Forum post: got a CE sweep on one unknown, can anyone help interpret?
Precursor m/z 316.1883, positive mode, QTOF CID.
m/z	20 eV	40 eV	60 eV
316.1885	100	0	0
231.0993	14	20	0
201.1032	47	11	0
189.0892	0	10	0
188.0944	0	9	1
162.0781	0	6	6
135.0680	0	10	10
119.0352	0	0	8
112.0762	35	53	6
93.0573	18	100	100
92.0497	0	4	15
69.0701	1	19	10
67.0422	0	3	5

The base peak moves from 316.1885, C15H22N7O+, at the lowest energy to 93.0573, C6H7N+, at the highest.
ADDUCT: [M+H]+
FRAGMENTS: 231.0993 C10H11N6O+, 189.0892 C8H9N6+, 112.0762 C6H10NO+, 93.0573 C6H7N+, 92.0497 C6H6N+, 69.0701 C5H9+
FORMULA: C15H21N7O
SMILES: O=C(N1CCCCC1)N1CCN(c2ncnc3nc[nH]c23)CC1
NAME: 6-[4-(piperidine-1-carbonyl)piperazin-1-yl]-7H-purine
